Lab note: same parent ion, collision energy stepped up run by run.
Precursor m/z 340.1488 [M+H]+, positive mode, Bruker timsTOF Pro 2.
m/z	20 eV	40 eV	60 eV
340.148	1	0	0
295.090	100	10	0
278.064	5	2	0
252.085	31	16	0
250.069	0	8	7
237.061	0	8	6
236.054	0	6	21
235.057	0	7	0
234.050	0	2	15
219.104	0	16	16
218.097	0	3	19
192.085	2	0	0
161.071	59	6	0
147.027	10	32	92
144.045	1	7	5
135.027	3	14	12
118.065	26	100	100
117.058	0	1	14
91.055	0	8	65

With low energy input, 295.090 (C17H15N2OS+) is the prominent product ion; with high energy input, 118.065 (C8H8N+) is.
fragments	295.090 C17H15N2OS+, 252.085 C16H14NS+, 236.054 C15H10NS+, 234.050 C16H10S+, 161.071 C9H9N2O+, 147.027 C9H7S+, 135.027 C8H7S+, 118.065 C8H8N+
formula	C19H21N3OS
name	3-{[(1-benzothiophen-3-yl)methyl]amino}-4-[(dimethylamino)methyl]benzamide
smiles	c1(CNc2cc(C(N)=O)ccc2CN(C)C)csc2ccccc12
